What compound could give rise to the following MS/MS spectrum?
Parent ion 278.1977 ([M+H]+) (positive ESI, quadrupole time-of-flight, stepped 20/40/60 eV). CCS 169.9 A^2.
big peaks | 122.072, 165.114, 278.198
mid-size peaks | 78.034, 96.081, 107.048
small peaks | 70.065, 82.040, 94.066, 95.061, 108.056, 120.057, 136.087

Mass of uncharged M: 277.1903
Write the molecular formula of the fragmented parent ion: C14H24N5O+
Assigned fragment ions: 165.114 C8H13N4+, 122.072 C6H8N3+, 107.048 C7H7O+, 96.081 C6H10N+, 95.061 C5H7N2+, 78.034 C5H4N+
Annotation, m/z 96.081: C6H10N+
The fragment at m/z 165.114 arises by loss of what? C6H11NO
Anyone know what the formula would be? C14H23N5O
Double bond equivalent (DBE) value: 6
Substructures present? amide; tertiary amine; piperidine
Annotated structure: O=C(CN1CCC(c2ncn[nH]2)CC1)N1CCCCC1
